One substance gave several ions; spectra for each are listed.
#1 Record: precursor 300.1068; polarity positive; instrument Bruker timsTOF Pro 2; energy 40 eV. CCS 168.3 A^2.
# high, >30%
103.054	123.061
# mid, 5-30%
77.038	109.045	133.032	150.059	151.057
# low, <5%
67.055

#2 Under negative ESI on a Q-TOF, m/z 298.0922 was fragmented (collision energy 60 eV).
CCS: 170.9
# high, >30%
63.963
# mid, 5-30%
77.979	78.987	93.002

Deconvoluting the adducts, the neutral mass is 299.0995 from 300.1068 as [M+H]+; 299.0995 from 298.0922 as [M-H]-.
1. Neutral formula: C14H18FNO3S
2. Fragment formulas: from the [M+H]+ precursor, 150.059 C5H12NO2S+, 133.032 C5H9O2S+, 123.061 C8H8F+, 109.045 C7H6F+, 103.054 C8H7+
3. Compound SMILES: O=C(CCc1cccc(F)c1)NC1CCCS(=O)(=O)C1
4. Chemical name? N-(1,1-dioxo-1lambda6-thian-3-yl)-3-(3-fluorophenyl)propanamide
